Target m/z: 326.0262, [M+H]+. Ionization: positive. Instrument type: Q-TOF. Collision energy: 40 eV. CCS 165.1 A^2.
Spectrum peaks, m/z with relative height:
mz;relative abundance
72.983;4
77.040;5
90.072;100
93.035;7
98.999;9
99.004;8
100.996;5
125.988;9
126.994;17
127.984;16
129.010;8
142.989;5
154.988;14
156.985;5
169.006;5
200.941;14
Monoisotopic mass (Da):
325.0187
Report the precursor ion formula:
C11H14ClFNO5S+
What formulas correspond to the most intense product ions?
200.941 C7H2ClO3S+, 154.988 C7H4ClO2+, 142.989 C6H4ClO2+, 129.010 C6H6ClO+, 126.994 C6H4ClO+
Propose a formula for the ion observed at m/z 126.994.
C6H4ClO+
Q: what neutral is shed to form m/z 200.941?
C4H12FNO2
Give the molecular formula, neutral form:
C11H13ClFNO5S
Rings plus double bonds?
5
Which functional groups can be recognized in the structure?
carboxylic acid; methoxy; sulfonamide; benzene ring; aryl chloride
Structure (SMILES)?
COc1c(C(=O)O)cc(Cl)cc1S(=O)(=O)NCCCF
